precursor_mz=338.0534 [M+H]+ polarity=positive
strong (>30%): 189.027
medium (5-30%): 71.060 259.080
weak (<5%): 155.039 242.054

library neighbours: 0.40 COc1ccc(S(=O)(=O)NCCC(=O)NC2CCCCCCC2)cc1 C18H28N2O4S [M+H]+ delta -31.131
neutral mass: 337.0449
formula: C8H15N7O2S3
precursor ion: C8H16N7O2S3+
fragments: 259.080 C8H15N6S2+; 189.027 C5H9N4S2+; 71.060 C3H7N2+
class: Azoles / Thiazoles
smiles: NC(N)=Nc1nc(CSCCC(N)=NS(N)(=O)=O)cs1
name: famotidine
instrument: Orbitrap ID-X
collision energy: NCE 20
